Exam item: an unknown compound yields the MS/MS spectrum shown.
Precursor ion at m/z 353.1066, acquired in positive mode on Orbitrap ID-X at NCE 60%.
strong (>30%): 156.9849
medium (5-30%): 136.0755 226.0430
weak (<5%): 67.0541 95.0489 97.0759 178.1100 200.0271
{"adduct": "[M+H]+", "formula": "C17H18ClFN2O3", "smiles": "O=C(c1c(F)cccc1Cl)N1CCN(CC(O)c2ccco2)CC1"}
